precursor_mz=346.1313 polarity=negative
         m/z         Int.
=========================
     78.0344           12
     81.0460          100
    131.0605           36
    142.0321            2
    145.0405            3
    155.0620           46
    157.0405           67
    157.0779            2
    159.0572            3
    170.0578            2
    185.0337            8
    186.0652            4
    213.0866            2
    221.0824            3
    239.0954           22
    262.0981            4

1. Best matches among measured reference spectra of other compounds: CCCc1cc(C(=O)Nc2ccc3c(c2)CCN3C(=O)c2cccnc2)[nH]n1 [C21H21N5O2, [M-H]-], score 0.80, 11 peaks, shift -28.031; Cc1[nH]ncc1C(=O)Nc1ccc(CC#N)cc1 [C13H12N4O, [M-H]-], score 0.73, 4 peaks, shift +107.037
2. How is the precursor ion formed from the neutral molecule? [M-H]-
3. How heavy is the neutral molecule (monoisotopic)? 347.1382
4. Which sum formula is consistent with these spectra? C19H17N5O2
5. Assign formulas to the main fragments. 239.0954 C13H11N4O-; 185.0337 C10H5N2O2-; 157.0405 C9H5N2O-; 131.0605 C8H7N2-; 81.0460 C4H5N2-; 78.0344 C5H4N-
6. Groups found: amide; benzene ring; pyridine; pyrazole
7. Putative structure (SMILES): Cc1cc(C(=O)Nc2ccc3c(c2)CCN3C(=O)c2cccnc2)[nH]n1
8. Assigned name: 3-methyl-N-[1-(pyridine-3-carbonyl)-2,3-dihydro-1H-indol-5-yl]-1H-pyrazole-5-carboxamide
9. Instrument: Bruker timsTOF Pro 2
10. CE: 60 eV
11. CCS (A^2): 193.3
